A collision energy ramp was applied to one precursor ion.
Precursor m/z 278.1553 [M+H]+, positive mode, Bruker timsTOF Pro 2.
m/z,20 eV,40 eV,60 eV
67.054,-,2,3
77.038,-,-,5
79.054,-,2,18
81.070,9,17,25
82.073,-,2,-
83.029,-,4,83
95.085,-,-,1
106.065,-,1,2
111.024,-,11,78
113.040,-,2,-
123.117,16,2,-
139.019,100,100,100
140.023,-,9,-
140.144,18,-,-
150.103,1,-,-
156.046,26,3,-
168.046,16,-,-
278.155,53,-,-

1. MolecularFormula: C16H20FNO2
2. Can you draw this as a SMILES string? O=C(NC1CC1C1CCCCC1)c1ccc(O)c(F)c1
